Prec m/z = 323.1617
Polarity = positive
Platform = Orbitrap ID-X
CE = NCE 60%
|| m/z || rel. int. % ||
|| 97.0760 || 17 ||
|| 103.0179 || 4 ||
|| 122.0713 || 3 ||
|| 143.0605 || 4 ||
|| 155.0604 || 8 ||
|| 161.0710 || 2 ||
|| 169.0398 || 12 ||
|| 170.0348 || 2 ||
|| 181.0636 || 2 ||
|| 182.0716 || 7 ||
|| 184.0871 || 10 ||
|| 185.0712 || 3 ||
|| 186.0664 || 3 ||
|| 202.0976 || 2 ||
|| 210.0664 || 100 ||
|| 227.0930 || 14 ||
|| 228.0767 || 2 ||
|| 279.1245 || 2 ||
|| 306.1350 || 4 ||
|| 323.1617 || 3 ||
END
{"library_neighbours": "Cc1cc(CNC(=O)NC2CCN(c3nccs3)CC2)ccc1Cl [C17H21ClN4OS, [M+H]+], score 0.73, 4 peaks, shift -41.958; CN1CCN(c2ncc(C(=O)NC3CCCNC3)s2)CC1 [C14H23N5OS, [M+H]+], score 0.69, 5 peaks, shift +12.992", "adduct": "[M+H]+", "neutral_mass": "322.1542", "formula": "C17H18N6O", "rdbe": "12", "smiles": "Cc1cc(Nc2ccc(C(N)=O)cc2)nc(-n2nc(C)cc2C)n1"}
